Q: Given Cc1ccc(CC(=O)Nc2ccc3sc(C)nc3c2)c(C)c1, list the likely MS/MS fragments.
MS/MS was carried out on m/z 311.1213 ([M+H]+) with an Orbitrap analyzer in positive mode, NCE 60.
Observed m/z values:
mass/charge	INTENSITY
165.048	100
119.086	66
124.022	32
164.040	18
191.027	13
166.032	7
80.049	5
132.068	5
91.054	4
125.006	3
137.029	2
150.025	2
177.048	2
